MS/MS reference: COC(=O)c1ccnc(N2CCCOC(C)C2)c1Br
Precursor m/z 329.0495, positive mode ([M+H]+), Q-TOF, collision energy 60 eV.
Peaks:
[104.038, 37%]
[132.032, 59%]
[137.048, 28%]
[143.945, 28%]
[155.945, 100%]
[170.932, 30%]
[177.066, 33%]
[182.956, 35%]
[198.951, 37%]
[210.951, 66%]
[242.977, 48%]
[254.977, 52%]
